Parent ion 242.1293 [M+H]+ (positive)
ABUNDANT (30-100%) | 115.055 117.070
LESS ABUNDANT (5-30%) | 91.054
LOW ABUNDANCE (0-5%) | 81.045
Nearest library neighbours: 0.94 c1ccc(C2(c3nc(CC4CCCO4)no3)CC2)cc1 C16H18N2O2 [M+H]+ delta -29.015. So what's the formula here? C14H15N3O. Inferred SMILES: O=C(NCc1cc[nH]n1)C1(c2ccccc2)CC1. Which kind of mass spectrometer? Bruker timsTOF Pro 2. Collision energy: 40 eV. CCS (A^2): 156.4.
